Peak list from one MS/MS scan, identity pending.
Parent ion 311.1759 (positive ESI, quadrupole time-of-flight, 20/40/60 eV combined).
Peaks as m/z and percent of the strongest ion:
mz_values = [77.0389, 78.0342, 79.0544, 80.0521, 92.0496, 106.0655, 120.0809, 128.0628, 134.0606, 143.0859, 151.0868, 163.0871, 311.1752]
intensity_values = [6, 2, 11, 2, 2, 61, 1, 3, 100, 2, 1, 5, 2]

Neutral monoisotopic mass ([M+H]+): 311.1759 - 1.0073 = 310.1686 Da
Within 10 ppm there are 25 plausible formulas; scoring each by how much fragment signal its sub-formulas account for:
C19H22N2O2 +1.6 ppm, 99%
C16H23FN2O3 -2.1 ppm, 99%
C12H19FN8O +6.6 ppm, 99%
C16H26N2O2S -9.3 ppm, 99%
Candidate C19H22N2O2 preferred (+1.6 ppm, RDBE 10); candidates such as C16H23FN2O3 achieve the same coverage only with more heteroatom kinds.
My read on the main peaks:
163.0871 C9H11N2O+, loss of C10H12O
134.0606 C8H8NO+, loss of C11H15NO
106.0655 C7H8N+, loss of C12H15NO2
79.0544 C6H7+, loss of C13H16N2O2
77.0389 C6H5+, loss of C13H18N2O2; phenyl
Candidate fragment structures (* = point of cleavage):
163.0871 *CNC(=O)c1cccn1C1CC1
134.0606 *C(=O)c1cccn1C1CC1
106.0655 *c1cccn1C1CC1
79.0544 *c1ccccc1
All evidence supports C19H22N2O2 with the connectivity O=C(NCC1CCOC1c1ccccc1)c1cccn1C1CC1.
